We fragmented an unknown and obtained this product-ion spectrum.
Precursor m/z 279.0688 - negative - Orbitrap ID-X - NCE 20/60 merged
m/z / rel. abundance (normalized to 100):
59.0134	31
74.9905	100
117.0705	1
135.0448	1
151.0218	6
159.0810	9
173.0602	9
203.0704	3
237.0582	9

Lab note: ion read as [M-H]-, so M = 279.0688 + 1.0073 = 280.0761 Da.
Searched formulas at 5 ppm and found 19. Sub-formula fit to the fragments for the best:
C9H17ClN4O2S 0.0 ppm, 88%
C8H17N4O3PS +0.6 ppm, 98%
C7H13FN6O3S +2.5 ppm, 100%
C14H16O4S -3.0 ppm, 100%
Equal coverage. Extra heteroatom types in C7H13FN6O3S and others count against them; C14H16O4S stands (-3.0 ppm, RDBE 7).
Explaining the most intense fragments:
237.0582 C12H13O3S-, loss of C2H2O
173.0602 C11H9O2-, loss of C3H6O2S
159.0810 C11H11O-, loss of C3H4O3S
74.9905 C2H3OS-, loss of C12H12O3
59.0134 C2H3O2-, loss of C12H12O2S; acetate or sugar cross-ring ion
Class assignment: Organooxygen compounds / Carbonyl compounds
The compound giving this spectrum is Esonarimod, C14H16O4S, SMILES CC(=O)SCC(CC(=O)c1ccc(C)cc1)C(=O)O.
